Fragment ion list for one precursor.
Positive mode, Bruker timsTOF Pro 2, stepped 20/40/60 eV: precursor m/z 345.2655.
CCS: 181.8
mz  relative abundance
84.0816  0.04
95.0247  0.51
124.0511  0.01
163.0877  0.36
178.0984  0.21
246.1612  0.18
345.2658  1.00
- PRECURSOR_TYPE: [M+H]+
- Which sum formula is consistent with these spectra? C20H32N4O
- Assigned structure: O=C(c1ccnn1C1CCCC1)N1CCCC(N2CCCCCC2)C1
- Which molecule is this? 1-[1-(1-cyclopentyl-1H-pyrazole-5-carbonyl)piperidin-3-yl]azepane
